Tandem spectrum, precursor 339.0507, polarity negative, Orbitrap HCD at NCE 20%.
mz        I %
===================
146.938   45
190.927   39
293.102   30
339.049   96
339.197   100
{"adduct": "[M-H]-", "neutral_mass": "340.0583", "candidate_formulas": "C18H12O7 (-1.0 ppm), C14H8F4N4O2 (-1.1 ppm), C10H18FN4O2PS2 (-3.8 ppm), C8H14Cl2N8O3 (+4.1 ppm); 60 CHNOPSFCl formulas within 5 ppm", "formula": "C18H12O7"}
